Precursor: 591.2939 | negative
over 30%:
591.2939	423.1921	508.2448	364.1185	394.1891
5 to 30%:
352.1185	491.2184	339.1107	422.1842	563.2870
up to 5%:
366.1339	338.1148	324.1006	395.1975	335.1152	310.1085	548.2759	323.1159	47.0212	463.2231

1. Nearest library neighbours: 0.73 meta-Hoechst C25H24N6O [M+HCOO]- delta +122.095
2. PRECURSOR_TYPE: [M-H]-
3. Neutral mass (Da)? 592.3023
4. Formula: C32H36N10O2
5. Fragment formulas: 508.2448 C29H30N7O2-; 491.2184 C29H27N6O2-; 423.1921 C25H23N6O-
6. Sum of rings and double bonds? 20
7. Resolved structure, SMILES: C(CN=[N+]=[N-])CNC(=O)CCCOc1cccc(-c2nc3ccc(-c4nc5ccc(N6CCN(C)CC6)cc5[nH]4)cc3[nH]2)c1
8. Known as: Targapremir-210
9. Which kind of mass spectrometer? Orbitrap ID-X, MSn scans merged into one pseudo-MS2
10. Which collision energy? NCE 20/30/40/60 merged
